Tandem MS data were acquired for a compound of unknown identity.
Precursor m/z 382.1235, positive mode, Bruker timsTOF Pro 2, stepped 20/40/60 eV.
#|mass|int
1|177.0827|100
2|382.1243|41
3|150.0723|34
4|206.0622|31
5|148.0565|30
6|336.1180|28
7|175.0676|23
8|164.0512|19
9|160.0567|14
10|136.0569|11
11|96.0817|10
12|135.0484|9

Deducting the [M+H]+ adduct from the precursor gives 382.1235 - 1.0073 = 381.1162 Da.
Elemental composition C17H20FN3O4S (+1.0 ppm, RDBE 9), picked from 126 formulas within 10 ppm.
Here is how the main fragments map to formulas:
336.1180 C16H19FN3O2S+, loss of formic acid (or H2O + CO) (CH2O2)
206.0622 C11H9FNO2+, loss of C6H12N2O2S
177.0827 C10H10FN2+, loss of C7H11NO4S
150.0723 C9H9FN+, loss of C8H12N2O4S
148.0565 C9H7FN+, loss of C8H14N2O4S
Annotation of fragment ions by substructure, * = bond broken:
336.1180 *C(Cc1c[nH]c2cc(F)ccc12)NS(=O)(=O)N1CC2CCC1C2
206.0622 *C(Cc1c[nH]c2cc(F)ccc12)C(=O)O
177.0827 *NC(*)Cc1c[nH]c2cc(F)ccc12
150.0723 *Cc1c[nH]c2cc(F)ccc12
Everything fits O=C(O)C(Cc1c[nH]c2cc(F)ccc12)NS(=O)(=O)N1CC2CCC1C2, a C17H20FN3O4S molecule.
The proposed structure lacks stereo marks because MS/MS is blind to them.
